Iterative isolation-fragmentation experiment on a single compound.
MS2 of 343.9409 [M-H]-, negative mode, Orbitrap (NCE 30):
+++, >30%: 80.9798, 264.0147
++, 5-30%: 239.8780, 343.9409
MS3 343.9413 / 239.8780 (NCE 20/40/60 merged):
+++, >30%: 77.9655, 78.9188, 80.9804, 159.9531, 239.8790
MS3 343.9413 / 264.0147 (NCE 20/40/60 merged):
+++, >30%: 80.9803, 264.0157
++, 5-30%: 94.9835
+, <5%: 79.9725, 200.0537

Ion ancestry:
C12H11BrNO2S2-, minus C8H8 gives C4H3BrNO2S2-
C12H11BrNO2S2-, minus BrH gives C12H10NO2S2-
Which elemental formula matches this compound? C12H12BrNO2S2. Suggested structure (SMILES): Cc1ccccc1CNS(=O)(=O)c1ccc(Br)s1.
